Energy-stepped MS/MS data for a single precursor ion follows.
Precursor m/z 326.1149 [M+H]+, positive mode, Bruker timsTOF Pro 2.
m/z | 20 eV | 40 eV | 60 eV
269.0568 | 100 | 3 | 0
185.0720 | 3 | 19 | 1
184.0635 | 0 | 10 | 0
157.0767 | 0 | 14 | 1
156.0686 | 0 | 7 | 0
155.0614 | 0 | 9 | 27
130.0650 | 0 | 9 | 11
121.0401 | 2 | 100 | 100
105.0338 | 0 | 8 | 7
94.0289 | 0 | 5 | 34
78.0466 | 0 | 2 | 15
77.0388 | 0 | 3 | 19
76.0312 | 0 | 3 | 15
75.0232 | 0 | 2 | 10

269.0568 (C14H9N2O4+) is most intense at low collision energy but is overtaken by 121.0401 (C6H5N2O+) at high collision energy.
Q: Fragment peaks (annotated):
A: 269.0568 C14H9N2O4+; 130.0650 C9H8N+; 121.0401 C6H5N2O+; 78.0466 C6H6+; 77.0388 C6H5+; 76.0312 C6H4+; 75.0232 C6H3+
Q: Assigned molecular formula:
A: C17H15N3O4
Q: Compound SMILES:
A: O=C(NC1CC1)c1cccc(OCc2nc(-c3ccoc3)no2)c1
